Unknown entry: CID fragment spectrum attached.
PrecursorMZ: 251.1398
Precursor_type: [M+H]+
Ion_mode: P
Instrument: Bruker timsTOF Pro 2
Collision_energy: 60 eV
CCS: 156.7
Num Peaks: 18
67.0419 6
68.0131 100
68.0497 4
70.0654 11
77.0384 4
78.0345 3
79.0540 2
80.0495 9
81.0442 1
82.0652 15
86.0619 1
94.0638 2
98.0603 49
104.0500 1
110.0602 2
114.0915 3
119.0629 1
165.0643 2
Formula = C13H18N2O3
Smiles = CCN(C)CC(=O)Nc1ccc2c(c1)OCCO2
